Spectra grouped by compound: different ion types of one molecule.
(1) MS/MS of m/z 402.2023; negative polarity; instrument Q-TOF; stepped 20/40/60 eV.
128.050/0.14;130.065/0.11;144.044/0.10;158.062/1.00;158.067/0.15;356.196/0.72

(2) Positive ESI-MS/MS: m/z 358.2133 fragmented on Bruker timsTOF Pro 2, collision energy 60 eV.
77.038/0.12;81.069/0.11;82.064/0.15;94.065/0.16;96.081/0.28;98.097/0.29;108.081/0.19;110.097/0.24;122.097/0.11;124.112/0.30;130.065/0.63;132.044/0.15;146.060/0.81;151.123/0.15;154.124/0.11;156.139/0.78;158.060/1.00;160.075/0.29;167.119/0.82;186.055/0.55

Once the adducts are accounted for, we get 357.2041 from 402.2023 as [M+HCOO]-; 357.2060 from 358.2133 as [M+H]+.
{"formula": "C20H27N3O3", "fragments": "from the [M+H]+ precursor, 167.119 C9H15N2O+; 158.060 C10H8NO+; 156.139 C9H18NO+; 146.060 C9H8NO+; 130.065 C9H8N+", "smiles": "COCCN1CCC(CNC(=O)Cn2ccc(=O)c3ccccc32)CC1"}
